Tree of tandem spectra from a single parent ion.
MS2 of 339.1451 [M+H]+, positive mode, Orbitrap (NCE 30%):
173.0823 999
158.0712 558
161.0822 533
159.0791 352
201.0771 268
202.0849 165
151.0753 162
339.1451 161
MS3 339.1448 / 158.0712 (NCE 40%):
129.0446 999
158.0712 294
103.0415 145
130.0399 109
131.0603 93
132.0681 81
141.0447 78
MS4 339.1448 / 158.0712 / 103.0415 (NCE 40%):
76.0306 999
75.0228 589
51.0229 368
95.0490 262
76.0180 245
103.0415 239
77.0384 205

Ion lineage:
C18H19N4O3+, minus C9H11NO3 gives C9H8N3+, minus C2H3N2 gives C7H5N+
1. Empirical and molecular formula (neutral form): C18H18N4O3
2. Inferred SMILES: CCOc1ccccc1OCC(=O)NN=C1N=C(N)c2ccccc21
